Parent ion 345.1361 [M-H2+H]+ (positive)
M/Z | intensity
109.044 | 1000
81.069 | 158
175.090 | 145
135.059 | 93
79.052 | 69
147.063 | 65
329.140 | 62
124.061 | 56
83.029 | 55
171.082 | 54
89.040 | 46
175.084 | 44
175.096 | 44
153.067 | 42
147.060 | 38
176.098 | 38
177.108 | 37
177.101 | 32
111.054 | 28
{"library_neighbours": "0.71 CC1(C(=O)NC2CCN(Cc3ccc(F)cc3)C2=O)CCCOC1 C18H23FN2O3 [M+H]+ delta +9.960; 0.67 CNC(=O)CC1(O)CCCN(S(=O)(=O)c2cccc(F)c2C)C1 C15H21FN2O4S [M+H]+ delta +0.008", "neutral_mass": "346.1441", "formula": "C17H19FN4O3", "fragments": "329.140 C17H18FN4O2+; 175.090 C12H12F+; 135.059 C9H8F+; 109.044 C7H6F+; 81.069 C6H9+", "smiles": "O=C(Cn1cc(C(=O)O)nn1)NC(c1ccccc1F)C1CCCC1", "name": "1-({[cyclopentyl(2-fluorophenyl)methyl]carbamoyl}methyl)-1H-1,2,3-triazole-4-carboxylic acid", "instrument": "Bruker timsTOF Pro 2", "collision_energy": "20/40/60 eV combined"}
